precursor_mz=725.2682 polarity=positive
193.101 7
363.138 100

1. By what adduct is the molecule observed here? [2M+H]+
2. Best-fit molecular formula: C18H22N2O4S
3. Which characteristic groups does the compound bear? amide, phenol, sulfonamide, benzene ring, piperidine
4. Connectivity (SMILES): CS(=O)(=O)NCC1CCCCN1C(=O)c1cc2ccccc2cc1O
5. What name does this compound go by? N-{[1-(3-hydroxynaphthalene-2-carbonyl)piperidin-2-yl]methyl}methanesulfonamide
6. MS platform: Bruker timsTOF Pro 2
7. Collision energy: 20 eV
8. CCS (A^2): 252.9
